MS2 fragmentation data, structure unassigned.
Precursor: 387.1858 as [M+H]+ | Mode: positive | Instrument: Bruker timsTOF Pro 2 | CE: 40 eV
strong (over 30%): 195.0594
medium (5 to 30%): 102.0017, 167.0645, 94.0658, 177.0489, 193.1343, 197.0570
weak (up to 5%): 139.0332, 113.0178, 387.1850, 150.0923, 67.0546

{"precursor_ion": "C20H27N4O2S+", "fragments": "195.0594 C9H11N2OS+; 193.1343 C11H17N2O+; 177.0489 C9H9N2S+; 167.0645 C8H11N2S+; 94.0658 C6H8N+", "formula": "C20H26N4O2S", "groups": "amide; methoxy; aniline nitrogen; benzene ring; piperidine; piperazine; thiazole", "smiles": "COc1ccccc1N1CCN(C(=O)C2CCN(c3nccs3)CC2)CC1"}
